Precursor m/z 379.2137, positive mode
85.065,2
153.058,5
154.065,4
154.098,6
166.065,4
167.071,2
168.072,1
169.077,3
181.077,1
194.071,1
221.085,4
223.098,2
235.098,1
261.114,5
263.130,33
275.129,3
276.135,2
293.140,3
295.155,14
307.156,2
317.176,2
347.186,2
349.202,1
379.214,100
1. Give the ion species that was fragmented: [M+H]+
2. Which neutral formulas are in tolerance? C11H29ClF2N8O2 (-1.5 ppm), C22H26N4O2 (+2.2 ppm), C16H28F2N4O4 (-3.8 ppm), C16H31FN4O3S (-9.7 ppm); 52 CHNOPSFCl formulas within 10 ppm
3. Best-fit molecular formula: C22H26N4O2
4. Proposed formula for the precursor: C22H27N4O2+
5. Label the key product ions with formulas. 295.155 C17H19N4O+; 263.130 C16H15N4+; 154.098 C7H12N3O+
6. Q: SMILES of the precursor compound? COC1CCN(c2nnc(-c3cccc4ccccc34)n2CC2CCOC2)C1
7. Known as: 3-[(3S)-3-methoxypyrrolidin-1-yl]-5-(naphthalen-1-yl)-4-[(oxolan-3-yl)methyl]-4H-1,2,4-triazole
8. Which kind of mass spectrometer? Bruker timsTOF Pro 2
9. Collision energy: stepped 20/40/60 eV
10. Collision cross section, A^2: 190.6
